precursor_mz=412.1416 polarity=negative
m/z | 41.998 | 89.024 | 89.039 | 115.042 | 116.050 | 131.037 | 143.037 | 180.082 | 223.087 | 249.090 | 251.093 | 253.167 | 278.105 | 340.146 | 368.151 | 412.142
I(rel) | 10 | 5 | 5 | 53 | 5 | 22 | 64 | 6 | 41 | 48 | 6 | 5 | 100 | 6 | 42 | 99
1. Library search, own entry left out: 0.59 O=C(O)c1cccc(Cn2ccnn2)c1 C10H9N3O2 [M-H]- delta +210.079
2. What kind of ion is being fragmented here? [M-H]-
3. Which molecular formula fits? C23H19N5O3
4. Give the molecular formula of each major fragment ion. 368.151 C22H18N5O-, 278.105 C15H12N5O-, 116.050 C8H6N-, 115.042 C8H5N-, 89.039 C7H5-, 41.998 CNO-
5. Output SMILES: O=C(O)c1ccc(Cn2cc(-c3ccc(C(=O)NCc4cccnc4)cc3)nn2)cc1
6. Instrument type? Orbitrap ID-X
7. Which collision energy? merged NCE 20/30/60
